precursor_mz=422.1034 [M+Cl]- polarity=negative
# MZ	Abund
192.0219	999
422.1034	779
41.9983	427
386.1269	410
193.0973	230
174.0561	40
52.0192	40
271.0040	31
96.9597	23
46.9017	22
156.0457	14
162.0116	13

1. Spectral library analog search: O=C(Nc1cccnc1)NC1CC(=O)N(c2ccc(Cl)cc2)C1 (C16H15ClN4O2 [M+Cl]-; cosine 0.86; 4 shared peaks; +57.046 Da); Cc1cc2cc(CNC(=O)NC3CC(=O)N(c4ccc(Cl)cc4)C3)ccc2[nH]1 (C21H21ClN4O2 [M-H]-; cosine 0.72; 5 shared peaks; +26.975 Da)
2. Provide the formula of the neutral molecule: C20H22ClN3O3
3. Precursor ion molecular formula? C20H22Cl2N3O3-
4. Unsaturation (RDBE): 11
5. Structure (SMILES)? O=C(NC1CC(=O)N(c2ccc(Cl)cc2)C1)N(CCO)Cc1ccccc1
6. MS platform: Orbitrap ID-X, MSn scans merged into one pseudo-MS2
7. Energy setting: NCE 15/20/40/60 merged
